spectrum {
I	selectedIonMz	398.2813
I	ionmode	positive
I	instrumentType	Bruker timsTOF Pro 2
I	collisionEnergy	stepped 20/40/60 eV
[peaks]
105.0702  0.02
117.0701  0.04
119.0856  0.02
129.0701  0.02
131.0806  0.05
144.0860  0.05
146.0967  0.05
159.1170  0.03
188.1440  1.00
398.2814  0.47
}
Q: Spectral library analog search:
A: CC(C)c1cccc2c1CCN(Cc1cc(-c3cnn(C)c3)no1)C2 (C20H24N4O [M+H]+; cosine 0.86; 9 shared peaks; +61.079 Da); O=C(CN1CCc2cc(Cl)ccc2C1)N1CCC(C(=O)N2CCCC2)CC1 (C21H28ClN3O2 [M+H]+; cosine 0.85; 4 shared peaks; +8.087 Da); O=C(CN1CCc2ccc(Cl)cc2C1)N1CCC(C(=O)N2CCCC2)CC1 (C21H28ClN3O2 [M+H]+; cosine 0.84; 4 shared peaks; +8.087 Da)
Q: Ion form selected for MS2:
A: [M+H]+
Q: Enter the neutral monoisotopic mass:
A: 397.2729
Q: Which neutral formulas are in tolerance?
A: C24H35N3O2 (+2.8 ppm), C19H41FNO4P (-4.3 ppm), C20H41ClFNO3 (-4.7 ppm), C17H40FN5S2 (+7.8 ppm); 33 CHNOPSFCl formulas within 10 ppm
Q: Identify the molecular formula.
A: C24H35N3O2
Q: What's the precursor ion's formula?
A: C24H36N3O2+
Q: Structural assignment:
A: CC(C)c1cccc2c1CCN(CC(=O)N1CCC(C(=O)N3CCCC3)CC1)C2
